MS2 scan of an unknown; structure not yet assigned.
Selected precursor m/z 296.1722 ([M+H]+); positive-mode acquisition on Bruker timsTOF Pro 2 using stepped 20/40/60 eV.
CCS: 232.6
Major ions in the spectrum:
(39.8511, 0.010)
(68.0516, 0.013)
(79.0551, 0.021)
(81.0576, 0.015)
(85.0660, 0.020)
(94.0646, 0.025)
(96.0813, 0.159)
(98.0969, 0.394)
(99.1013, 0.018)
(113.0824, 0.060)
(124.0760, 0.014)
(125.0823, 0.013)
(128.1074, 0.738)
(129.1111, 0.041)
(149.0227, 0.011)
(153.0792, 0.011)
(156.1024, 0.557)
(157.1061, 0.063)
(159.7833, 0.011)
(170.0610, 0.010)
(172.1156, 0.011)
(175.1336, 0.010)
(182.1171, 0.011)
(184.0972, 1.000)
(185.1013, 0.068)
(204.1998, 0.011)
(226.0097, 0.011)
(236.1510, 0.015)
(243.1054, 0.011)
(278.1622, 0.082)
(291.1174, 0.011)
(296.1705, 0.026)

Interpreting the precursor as [M+H]+ gives M = 296.1722 - 1.0073, i.e. 295.1649 Da.
Q: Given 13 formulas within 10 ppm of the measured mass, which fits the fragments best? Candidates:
C13H21N5O3 +1.6 ppm, 94%
C11H23F2N5S +2.4 ppm, 76%
C8H22ClN9O +4.5 ppm, 93%
C13H21N5O3 explains the most fragment signal, so it is taken as the formula (+1.6 ppm, 6 rings plus double bonds).
Fragment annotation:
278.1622 C13H20N5O2+, loss of water (H2O)
184.0972 C9H14NO3+, loss of C4H8N4
156.1024 C8H14NO2+, loss of C5H8N4O
128.1074 C7H14NO+, loss of C6H8N4O2
113.0824 C4H9N4+, loss of C9H13NO3
98.0969 C6H12N+, loss of C7H10N4O3
96.0813 C6H10N+, loss of C7H12N4O3
Solution: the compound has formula C13H21N5O3 and SMILES COC1CCCCN(CC(=O)Nc2nc(C)n(C)n2)C1=O.
